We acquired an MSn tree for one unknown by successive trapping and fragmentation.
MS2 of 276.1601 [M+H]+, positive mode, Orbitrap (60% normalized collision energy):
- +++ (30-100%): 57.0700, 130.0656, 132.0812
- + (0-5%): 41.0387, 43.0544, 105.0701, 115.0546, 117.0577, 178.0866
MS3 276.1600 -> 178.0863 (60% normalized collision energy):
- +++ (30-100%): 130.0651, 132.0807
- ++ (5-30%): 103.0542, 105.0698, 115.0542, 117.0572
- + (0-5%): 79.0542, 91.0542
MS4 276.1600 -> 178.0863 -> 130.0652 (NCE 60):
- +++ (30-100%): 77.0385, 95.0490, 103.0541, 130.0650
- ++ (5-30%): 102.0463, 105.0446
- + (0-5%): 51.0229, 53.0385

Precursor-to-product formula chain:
C16H22NO3+ -(C6H10O)-> C10H12NO2+ -(CH4O2)-> C9H8N+
- What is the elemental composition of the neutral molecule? C16H21NO3
- 2D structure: CC(C)(C)CC(=O)N1Cc2ccccc2CC1C(=O)O
